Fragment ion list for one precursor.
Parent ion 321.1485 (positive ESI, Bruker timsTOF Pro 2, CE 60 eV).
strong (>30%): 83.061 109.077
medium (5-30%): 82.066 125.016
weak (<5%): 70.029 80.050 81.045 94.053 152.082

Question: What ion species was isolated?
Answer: [M+H]+
Question: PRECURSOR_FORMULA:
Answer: C16H22ClN4O+
Question: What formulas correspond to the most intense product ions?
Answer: 125.016 C7H6Cl+, 109.077 C6H9N2+, 94.053 C5H6N2+, 83.061 C4H7N2+, 70.029 C3H4NO+
Question: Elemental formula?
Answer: C16H21ClN4O
Question: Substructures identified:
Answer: urea; benzene ring; pyrazole; aryl chloride
Question: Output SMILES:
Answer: CC(Cc1ccccc1Cl)NC(=O)NC(C)c1cnn(C)c1
